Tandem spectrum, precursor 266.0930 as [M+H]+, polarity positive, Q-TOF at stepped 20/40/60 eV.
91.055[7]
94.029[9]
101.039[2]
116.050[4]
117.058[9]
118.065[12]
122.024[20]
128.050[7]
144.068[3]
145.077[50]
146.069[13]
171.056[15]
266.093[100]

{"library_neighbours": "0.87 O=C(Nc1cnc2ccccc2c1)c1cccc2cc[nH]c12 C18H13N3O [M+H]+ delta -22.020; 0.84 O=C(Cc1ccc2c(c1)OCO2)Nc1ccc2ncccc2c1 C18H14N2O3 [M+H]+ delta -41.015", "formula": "C15H11N3O2", "smiles": "O=C(Nc1cnc2ccccc2c1)c1ccc(O)nc1"}
